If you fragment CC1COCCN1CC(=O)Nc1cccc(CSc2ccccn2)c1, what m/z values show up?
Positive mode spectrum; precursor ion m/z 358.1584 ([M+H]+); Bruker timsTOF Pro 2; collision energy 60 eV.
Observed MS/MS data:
strong (>30%): 114.092 [C6H12NO+] 112.077 [C6H10NO+]
medium (5-30%): 91.055 [C7H7+] 219.149 [C13H19N2O+] 102.092 [C5H12NO+] 84.081 [C5H10N+] 118.066 [C8H8N+]
weak (<5%): 120.082 [C8H10N+] 106.065 [C7H8N+] 84.045 [C4H6NO+] 140.072 [C7H10NO2+] 108.082 [C7H10N+] 99.069 [C5H9NO+]
Ion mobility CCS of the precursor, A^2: 185.1
